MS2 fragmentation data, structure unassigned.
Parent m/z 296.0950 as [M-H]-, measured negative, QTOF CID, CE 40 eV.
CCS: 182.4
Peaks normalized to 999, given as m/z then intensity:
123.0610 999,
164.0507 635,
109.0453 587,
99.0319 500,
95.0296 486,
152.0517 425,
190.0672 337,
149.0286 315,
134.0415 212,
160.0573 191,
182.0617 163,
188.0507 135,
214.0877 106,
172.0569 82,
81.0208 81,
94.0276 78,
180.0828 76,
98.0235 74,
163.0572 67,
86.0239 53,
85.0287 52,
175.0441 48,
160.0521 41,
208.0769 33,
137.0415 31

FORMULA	C14H16FNO5
GROUPS	carboxylic acid; amide; benzene ring; aryl fluoride
NAME	2-[1-(1,4-dioxan-2-yl)-N-[(4-fluorophenyl)methyl]formamido]acetic acid
SMILES	O=C(O)CN(Cc1ccc(F)cc1)C(=O)C1COCCO1
